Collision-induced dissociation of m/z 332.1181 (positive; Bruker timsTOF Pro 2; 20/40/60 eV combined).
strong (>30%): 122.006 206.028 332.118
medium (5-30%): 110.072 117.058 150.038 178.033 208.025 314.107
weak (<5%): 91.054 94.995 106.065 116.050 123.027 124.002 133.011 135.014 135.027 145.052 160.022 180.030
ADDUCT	[M+H]+
FORMULA	C15H17N5O2S
FRAGMENTS	206.028 C10H8NO2S+; 178.033 C9H8NOS+; 122.006 C6H4NS+; 117.058 C8H7N+; 110.072 C5H8N3+
NAME	2-methyl-N-[2-(5-methyl-1H-1,2,4-triazol-3-yl)ethyl]-3-oxo-3,4-dihydro-2H-1,4-benzothiazine-6-carboxamide
SMILES	Cc1nc(CCNC(=O)c2ccc3c(c2)NC(=O)C(C)S3)n[nH]1
